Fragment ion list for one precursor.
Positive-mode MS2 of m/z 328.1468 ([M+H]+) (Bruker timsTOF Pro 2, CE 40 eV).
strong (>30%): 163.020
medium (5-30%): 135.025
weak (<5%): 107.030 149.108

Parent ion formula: C18H19FN3O2+. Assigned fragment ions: 163.020 C9H4FO2+; 135.025 C8H4FO+. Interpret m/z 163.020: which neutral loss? C9H15N3. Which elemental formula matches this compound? C18H18FN3O2. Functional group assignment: amide; benzene ring; pyrrolidine; furan; pyrazole; aryl fluoride. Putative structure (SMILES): Cc1nn(C)cc1C1CCCN1C(=O)c1ccc(F)c2occc12.
